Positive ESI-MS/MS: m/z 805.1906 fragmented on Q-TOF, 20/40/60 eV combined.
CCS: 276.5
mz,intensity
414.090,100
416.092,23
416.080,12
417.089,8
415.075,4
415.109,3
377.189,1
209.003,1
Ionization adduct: [2M+Na]+
Which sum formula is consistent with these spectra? C20H22ClNO3S
Structure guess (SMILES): COC(=O)C1CCCC(C(=O)NC(c2ccc(Cl)cc2)c2cccs2)C1
